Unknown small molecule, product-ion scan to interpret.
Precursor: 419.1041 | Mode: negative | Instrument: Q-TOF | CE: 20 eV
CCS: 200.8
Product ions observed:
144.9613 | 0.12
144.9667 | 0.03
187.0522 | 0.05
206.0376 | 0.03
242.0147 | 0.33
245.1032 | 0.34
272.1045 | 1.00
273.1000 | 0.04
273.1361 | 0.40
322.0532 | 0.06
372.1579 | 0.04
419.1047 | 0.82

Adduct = [M-H]-
Formula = C20H22Cl2N4O2
Groups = amide; benzene ring; pyrrolidine; imidazole; aryl chloride
Smiles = c1c(Cl)cc(Cl)cc1C(=O)N1CCCC1C(=O)NCc1cnc2n1CCCC2
